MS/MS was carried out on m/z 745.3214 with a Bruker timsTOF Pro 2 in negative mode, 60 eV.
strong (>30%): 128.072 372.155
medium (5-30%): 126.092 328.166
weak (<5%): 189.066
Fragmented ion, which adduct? [2M-H]-
Best-fit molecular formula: C19H23N3O5
Give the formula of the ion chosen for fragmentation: C38H45N6O10-
What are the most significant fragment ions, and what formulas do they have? 372.155 C19H22N3O5-; 328.166 C18H22N3O3-; 128.072 C6H10NO2-; 126.092 C7H12NO-
Best-matching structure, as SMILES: COc1ccc(-c2noc(CCCC(=O)N3CCCC(C(=O)O)C3)n2)cc1
